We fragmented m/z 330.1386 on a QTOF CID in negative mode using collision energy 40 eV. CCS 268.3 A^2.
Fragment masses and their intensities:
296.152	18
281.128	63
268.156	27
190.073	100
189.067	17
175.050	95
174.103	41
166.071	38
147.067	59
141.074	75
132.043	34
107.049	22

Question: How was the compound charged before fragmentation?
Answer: [M-H]-
Question: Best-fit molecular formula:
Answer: C16H21N5OS
Question: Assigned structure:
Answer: CN(Cc1cnccn1)C(=O)Nc1ncc(C2CCCCC2)s1
